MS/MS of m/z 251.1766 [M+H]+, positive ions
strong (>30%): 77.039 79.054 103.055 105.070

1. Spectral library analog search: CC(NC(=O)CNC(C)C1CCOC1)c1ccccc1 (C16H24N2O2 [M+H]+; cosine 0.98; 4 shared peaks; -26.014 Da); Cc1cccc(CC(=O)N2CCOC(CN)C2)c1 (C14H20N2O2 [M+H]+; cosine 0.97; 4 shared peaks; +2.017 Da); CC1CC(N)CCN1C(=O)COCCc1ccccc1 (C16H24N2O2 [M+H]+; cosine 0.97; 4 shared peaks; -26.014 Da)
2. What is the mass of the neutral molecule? 250.1681
3. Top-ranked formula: C14H22N2O2
4. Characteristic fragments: 77.039 = phenyl
5. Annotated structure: COCCN(Cc1cccc(C)c1)C(C)C(N)=O
6. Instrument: Bruker timsTOF Pro 2
7. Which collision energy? 60 eV
